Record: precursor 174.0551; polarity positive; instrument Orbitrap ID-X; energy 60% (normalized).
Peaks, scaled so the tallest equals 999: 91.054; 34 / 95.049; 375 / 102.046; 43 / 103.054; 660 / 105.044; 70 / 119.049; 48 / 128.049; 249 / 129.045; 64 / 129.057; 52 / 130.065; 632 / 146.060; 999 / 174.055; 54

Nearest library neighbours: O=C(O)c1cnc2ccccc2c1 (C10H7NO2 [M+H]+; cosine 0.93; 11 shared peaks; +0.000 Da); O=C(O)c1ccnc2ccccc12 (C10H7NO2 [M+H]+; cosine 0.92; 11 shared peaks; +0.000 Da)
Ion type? [M+H]+
Neutral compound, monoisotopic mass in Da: 173.0477
Which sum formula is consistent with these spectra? C10H7NO2
What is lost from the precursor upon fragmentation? CO (carbon monoxide) to 146.060; CO2 (carbon dioxide) to 130.065; CH2O2 (formic acid (or H2O + CO)) to 128.049
Chemical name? Isoquinoline-4-carboxylic acid
What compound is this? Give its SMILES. O=C(O)c1cncc2ccccc12
